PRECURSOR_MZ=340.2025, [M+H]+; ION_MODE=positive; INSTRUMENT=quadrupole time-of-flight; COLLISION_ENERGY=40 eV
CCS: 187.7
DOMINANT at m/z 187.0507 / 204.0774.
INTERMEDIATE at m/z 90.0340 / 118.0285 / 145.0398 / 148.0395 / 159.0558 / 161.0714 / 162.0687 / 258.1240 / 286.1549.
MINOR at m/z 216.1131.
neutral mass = 339.1947
candidate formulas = C14H31Cl2N5 (-1.3 ppm), C11H27FN7O2P (+1.3 ppm), C20H25N3O2 (+1.6 ppm), C15H25F4N3O (+5.4 ppm); 29 CHNOPSFCl formulas within 10 ppm
formula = C20H25N3O2
fragments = 286.1549 C16H20N3O2+; 258.1240 C14H16N3O2+; 204.0774 C10H10N3O2+; 187.0507 C10H7N2O2+; 161.0714 C9H9N2O+; 159.0558 C9H7N2O+; 145.0398 C8H5N2O+; 90.0340 C6H4N+
smiles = Cc1nnc(-c2cccc(C(=O)N(CC3CC3)C3CCCCC3)c2)o1
name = N-cyclohexyl-N-(cyclopropylmethyl)-3-(5-methyl-1,3,4-oxadiazol-2-yl)benzamide
